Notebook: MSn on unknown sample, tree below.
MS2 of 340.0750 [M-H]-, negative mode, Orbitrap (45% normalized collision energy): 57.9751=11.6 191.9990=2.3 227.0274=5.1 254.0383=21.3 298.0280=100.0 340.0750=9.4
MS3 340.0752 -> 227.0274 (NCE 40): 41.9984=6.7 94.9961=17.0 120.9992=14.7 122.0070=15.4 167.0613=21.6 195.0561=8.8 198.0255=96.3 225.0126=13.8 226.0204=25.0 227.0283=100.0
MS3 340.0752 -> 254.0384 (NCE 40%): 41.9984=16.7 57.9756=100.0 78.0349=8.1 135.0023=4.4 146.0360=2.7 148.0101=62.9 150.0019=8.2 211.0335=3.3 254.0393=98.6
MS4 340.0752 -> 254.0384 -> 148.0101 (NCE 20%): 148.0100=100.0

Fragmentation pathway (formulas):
C17H14N3O3S- -(C5H7NO2)-> C12H7N2OS-
C17H14N3O3S- -(C4H6O2)-> C13H8N3OS- -(C6H4NO)-> C7H4N2S-
Molecular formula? C17H15N3O3S
Assigned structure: CC(C)OC(=O)c1ccc2nc(NC(=O)c3cccnc3)sc2c1
